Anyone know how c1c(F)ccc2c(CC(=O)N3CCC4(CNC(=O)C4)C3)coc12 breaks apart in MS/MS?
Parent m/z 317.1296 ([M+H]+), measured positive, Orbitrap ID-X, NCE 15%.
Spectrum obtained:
(317.1295,100) <C17H18FN2O3+>, (167.0811,6) <C8H11N2O2+>, (141.1018,10) <C7H13N2O+>
